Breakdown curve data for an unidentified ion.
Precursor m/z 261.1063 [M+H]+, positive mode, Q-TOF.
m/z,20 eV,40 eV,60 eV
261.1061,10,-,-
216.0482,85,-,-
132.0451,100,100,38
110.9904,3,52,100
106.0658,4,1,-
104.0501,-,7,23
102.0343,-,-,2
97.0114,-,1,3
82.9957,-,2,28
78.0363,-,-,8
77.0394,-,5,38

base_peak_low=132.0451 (C8H6NO+); base_peak_high=110.9904 (C5H3OS+)
Question: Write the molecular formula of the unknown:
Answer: C14H16N2OS
Question: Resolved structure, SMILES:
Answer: CCNCc1ccccc1NC(=O)c1ccsc1
